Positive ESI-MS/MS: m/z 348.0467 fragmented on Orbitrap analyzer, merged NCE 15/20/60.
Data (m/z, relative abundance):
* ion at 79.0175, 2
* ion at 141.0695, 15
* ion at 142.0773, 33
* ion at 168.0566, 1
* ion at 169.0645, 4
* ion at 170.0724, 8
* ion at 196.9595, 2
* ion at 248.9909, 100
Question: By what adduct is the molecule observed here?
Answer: [M+H]+
Question: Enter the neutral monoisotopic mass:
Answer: 347.0382
Question: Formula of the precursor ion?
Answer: C14H15BrN5O+
Question: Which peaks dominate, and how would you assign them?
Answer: 248.9909 C12H10BrO+, 142.0773 C11H10+, 141.0695 C11H9+
Question: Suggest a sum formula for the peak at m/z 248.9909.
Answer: C12H10BrO+
Question: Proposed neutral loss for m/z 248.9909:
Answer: C2H5N5
Question: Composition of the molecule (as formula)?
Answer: C14H14BrN5O
Question: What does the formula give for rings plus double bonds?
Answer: 10
Question: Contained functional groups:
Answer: aniline nitrogen, benzene ring, furan, aryl bromide
Question: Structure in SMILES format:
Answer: Cc1cc(-c2ccc(CNc3nnnn3C)o2)ccc1Br
